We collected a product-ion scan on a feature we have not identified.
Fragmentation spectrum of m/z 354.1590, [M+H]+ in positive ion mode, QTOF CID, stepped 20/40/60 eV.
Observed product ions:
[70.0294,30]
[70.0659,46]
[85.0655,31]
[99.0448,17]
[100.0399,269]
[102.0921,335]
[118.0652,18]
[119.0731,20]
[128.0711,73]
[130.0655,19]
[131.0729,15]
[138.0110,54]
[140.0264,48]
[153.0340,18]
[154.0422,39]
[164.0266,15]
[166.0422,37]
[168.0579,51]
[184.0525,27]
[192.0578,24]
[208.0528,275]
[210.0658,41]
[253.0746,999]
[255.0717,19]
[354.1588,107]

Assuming [M+H]+, subtracting the adduct gives 354.1590 - 1.0073 = 353.1517 Da for the neutral.
Of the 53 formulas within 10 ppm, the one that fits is C17H24ClN3O3 (+3.1 ppm, RDBE 7).
With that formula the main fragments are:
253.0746 C12H14ClN2O2+, loss of C5H11NO
208.0528 C11H11ClNO+, loss of C6H14N2O2
168.0579 C9H11ClN+, loss of C8H14N2O3
138.0110 C7H5ClN+, loss of C10H20N2O3
128.0711 C6H10NO2+, loss of C11H15ClN2O
102.0921 C5H12NO+, loss of C12H13ClN2O2
100.0399 C4H6NO2+, loss of C13H19ClN2O
For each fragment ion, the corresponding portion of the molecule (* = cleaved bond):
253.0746 *C(=O)NCC1CN(c2ccc(Cl)cc2)CCO1
208.0528 *CC1CN(c2ccc(Cl)cc2)CCO1
168.0579 *CCN(C*)c1ccc(Cl)cc1
128.0711 *C(=O)N1CCC(OC)C1
In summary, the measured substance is COC1CCN(C(=O)NCC2CN(c3ccc(Cl)cc3)CCO2)C1, of composition C17H24ClN3O3.
Stereo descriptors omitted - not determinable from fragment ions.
